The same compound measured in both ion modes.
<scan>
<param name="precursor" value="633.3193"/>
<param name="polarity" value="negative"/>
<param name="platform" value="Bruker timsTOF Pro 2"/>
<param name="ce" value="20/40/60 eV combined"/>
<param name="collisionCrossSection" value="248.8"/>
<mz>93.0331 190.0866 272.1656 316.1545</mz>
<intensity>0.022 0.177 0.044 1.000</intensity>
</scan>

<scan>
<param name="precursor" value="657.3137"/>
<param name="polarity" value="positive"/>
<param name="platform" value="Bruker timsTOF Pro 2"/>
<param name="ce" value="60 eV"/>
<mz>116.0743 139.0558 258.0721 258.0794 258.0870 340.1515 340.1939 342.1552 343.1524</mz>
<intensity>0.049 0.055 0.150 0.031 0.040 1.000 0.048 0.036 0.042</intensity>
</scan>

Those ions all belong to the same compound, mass 317.1633 from 633.3193 as [2M-H]-; 317.1622 from 657.3137 as [2M+Na]+.
Identify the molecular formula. C18H23NO4
MS2 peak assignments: from the [2M+Na]+ precursor, 340.1515 C18H23NNaO4+, 258.0721 C12H13NNaO4+
Identify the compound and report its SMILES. O=C(O)C1CCN(C(=O)c2ccccc2OC2CCCCC2)C1
